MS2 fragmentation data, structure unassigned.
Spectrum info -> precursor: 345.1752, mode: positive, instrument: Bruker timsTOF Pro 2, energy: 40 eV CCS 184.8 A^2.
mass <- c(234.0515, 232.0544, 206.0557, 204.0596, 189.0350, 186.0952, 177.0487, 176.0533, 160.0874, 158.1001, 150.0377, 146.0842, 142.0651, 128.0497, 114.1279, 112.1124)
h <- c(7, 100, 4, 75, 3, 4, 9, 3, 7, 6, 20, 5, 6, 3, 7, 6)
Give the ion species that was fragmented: [M+H]+. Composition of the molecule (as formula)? C18H24N4OS. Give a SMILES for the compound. Cc1ccccc1-n1cnnc1SCC(=O)N1CC(C)CC(C)C1.
